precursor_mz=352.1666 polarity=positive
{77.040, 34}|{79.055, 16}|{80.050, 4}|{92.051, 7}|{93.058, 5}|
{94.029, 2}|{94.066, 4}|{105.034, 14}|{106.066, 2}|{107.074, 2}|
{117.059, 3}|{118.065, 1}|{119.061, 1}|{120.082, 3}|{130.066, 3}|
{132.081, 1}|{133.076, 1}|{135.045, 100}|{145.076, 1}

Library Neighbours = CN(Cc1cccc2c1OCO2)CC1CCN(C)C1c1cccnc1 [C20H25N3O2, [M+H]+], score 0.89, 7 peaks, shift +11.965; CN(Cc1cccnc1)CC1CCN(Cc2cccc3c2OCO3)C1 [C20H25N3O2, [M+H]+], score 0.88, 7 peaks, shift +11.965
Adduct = [M+H]+
Neutral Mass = 351.1583
Candidate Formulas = C13H26F4NO3P (+1.9 ppm), C20H21N3O3 (+2.9 ppm), C10H19F6N7 (-3.7 ppm), C14H22N7O2P (+5.9 ppm), C15H30ClN3S2 (+6.7 ppm); 52 CHNOPSFCl formulas within 10 ppm
Formula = C20H21N3O3
Name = (4R,5S)-4-{[(1,3-dioxaindan-4-yl)methyl]amino}-1-cyclopropyl-5-(pyridin-3-yl)pyrrolidin-2-one
Smiles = O=C1CC(NCc2cccc3c2OCO3)C(c2cccnc2)N1C1CC1
Instrument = Bruker timsTOF Pro 2
Collision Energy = 60 eV
Ccs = 180.2
